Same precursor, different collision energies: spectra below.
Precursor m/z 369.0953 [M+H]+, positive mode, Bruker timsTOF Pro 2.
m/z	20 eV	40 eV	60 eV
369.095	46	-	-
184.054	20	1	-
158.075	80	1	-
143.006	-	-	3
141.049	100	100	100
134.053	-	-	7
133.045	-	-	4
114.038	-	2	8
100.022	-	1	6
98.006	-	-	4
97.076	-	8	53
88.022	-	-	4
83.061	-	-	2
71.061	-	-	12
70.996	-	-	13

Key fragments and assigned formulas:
184.054 C7H10N3OS+, 158.075 C6H12N3S+, 141.049 C6H9N2S+, 97.076 C5H9N2+, 71.061 C3H7N2+
Anyone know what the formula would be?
C16H18ClFN4OS
Connectivity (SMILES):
CN(C)c1nc(CNC(=O)NC2CC2c2ccc(Cl)c(F)c2)cs1
